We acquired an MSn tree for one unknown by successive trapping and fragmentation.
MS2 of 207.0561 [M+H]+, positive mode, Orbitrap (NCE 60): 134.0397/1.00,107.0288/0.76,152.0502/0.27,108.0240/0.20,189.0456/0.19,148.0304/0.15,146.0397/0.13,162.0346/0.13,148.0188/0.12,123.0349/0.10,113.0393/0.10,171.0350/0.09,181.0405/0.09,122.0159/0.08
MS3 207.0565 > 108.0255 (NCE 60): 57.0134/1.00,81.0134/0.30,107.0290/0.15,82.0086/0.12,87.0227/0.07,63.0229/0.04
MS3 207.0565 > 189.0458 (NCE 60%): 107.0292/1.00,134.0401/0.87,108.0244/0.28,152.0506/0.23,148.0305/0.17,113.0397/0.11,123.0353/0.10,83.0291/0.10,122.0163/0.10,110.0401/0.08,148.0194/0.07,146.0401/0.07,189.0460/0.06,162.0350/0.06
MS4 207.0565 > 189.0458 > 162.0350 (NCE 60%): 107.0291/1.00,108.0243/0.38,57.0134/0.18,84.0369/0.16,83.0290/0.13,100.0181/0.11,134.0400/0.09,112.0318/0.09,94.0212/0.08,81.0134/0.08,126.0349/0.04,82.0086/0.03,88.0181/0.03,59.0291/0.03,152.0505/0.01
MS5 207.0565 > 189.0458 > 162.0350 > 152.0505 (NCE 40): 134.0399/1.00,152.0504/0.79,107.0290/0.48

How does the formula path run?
C10H8FN2O2+ -(H2O)-> C10H6FN2O+ -(CHN)-> C9H5FNO+
FORMULA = C10H7FN2O2
SMILES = O=C(O)c1cc(F)ccc1-n1cccn1
NAME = 5-FLUORO-2-(1H-PYRAZOL-1-YL)BENZOIC ACID
